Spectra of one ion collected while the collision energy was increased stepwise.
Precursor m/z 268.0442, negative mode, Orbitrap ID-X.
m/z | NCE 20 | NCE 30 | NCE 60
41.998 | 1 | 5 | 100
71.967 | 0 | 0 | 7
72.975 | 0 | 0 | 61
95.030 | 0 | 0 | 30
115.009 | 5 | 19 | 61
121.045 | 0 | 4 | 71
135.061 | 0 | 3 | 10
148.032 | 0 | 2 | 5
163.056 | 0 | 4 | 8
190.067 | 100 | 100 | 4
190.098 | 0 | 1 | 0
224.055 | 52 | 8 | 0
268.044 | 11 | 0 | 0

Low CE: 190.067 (C11H9FNO-) most intense. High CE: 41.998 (CNO-) most intense.
ADDUCT: [M-H]-
FRAGMENTS: 224.055 C11H11FNOS-, 190.067 C11H9FNO-, 121.045 C8H6F-, 115.009 C4H5NOS-, 95.030 C6H4F-, 72.975 C2HOS-, 41.998 CNO-
FORMULA: C12H12FNO3S
SMILES: O=C1NC(C(=O)O)CSC1Cc1ccc(F)cc1
